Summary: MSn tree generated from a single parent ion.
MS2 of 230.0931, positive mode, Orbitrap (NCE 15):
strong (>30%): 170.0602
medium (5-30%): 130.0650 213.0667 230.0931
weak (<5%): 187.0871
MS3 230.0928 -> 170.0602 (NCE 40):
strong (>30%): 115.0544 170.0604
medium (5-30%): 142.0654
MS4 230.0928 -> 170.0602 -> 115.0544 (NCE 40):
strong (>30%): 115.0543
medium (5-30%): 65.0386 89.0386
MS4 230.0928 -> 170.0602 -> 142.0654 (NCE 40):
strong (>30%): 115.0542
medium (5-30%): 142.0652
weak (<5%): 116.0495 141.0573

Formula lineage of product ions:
C12H12N3O2+ -(CH4N2O)-> C11H8NO+ -(C2HNO)-> C9H7+
C12H12N3O2+ -(CH4N2O)-> C11H8NO+ -(CO)-> C10H8N+
ADDUCT	[M+H]+
FORMULA	C12H11N3O2
SMILES	C1(N)=NC(=O)C(Cc2c[nH]c3ccccc23)O1
NAME	(5R)-2-imino-5-(1H-indol-3-ylmethyl)-5H-1,3-oxazol-4-ol
REPORTED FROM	Streptomyces griseus
